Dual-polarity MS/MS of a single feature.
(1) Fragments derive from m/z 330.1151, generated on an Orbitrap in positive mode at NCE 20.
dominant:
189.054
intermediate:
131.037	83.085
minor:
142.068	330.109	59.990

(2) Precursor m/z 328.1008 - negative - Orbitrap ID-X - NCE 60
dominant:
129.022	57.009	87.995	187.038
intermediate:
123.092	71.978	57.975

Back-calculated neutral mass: 329.1078 from 330.1151 as [M+H]+; 329.1081 from 328.1008 as [M-H]-.
Elemental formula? C13H20ClN5OS. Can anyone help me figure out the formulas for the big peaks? from the [M-H]- precursor, 187.038 C6H8ClN4O-; 129.022 C5H6ClN2-; 71.978 CN2S-; 57.975 CNS-; 57.009 CHN2O-. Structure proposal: Cc1nn(C)c(C(=O)NNC(=S)NC2CCCCC2)c1Cl.
